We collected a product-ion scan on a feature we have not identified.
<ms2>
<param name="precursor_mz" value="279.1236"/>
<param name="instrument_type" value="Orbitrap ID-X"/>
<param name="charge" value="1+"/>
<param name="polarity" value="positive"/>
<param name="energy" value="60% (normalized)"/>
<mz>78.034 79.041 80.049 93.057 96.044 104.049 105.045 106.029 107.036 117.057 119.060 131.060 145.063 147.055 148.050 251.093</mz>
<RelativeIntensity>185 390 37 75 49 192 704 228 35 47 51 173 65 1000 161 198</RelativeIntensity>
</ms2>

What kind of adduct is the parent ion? [M+H]+. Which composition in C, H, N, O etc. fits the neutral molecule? C16H14N4O. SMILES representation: c1cc(-c2nc(C3(c4ccncc4)CCC3)no2)ccn1.
